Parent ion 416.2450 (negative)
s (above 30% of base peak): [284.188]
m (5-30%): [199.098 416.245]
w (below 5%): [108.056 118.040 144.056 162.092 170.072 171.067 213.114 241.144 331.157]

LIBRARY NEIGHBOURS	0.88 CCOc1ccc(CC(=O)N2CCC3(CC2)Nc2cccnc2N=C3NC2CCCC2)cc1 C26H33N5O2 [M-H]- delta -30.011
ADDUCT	[M-H]-
CANDIDATE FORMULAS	C25H39NS2 (-0.3 ppm), C25H31N5O (-1.4 ppm), C13H34F2N9O2P (-4.4 ppm); 25 CHNOPSFCl formulas within 5 ppm
FORMULA	C25H31N5O
CLASS	Organoheterocyclic compounds / Piperidines
SMILES	O=C(CCc1ccccc1)N1CCCC2(C1)Nc1cccnc1N=C2NC1CCCC1
INSTRUMENT	Orbitrap ID-X
COLLISION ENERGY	stepped or merged NCE 20/30/60
